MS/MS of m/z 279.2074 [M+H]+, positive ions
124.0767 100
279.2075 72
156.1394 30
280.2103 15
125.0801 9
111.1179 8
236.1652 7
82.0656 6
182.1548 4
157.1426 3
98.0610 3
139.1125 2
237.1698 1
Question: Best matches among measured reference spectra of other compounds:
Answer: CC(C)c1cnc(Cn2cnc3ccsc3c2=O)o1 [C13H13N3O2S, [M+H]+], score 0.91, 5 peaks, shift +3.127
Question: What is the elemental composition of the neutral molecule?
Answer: C16H26N2O2
Question: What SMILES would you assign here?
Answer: CCC1CCC(C(=O)NC(C)c2c(C)noc2C)CC1
Question: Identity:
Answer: (1s,4r)-N-[1-(3,5-dimethyl-1,2-oxazol-4-yl)ethyl]-4-ethylcyclohexane-1-carboxamide
Question: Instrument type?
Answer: Bruker timsTOF Pro 2
Question: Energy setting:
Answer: 20 eV
Question: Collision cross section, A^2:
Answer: 174.6
